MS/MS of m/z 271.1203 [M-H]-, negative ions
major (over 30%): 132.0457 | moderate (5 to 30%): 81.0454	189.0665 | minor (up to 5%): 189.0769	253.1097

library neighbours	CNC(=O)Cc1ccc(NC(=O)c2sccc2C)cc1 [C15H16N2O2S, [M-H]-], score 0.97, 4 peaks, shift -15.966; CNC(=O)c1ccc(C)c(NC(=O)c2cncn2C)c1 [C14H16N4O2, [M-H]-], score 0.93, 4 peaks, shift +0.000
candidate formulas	C14H16N4O2 (+0.9 ppm), C11H22F2O3S (+6.6 ppm), C8H18F2N4O4 (-7.5 ppm), C9H22FN2O4P (-9.4 ppm), C12H15F3N4 (+9.9 ppm); 21 CHNOPSFCl formulas within 10 ppm
formula	C14H16N4O2
smiles	CNC(=O)c1ccc(C)c(NC(=O)c2ccnn2C)c1
instrument	Bruker timsTOF Pro 2
collision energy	40 eV
ccs	167.0
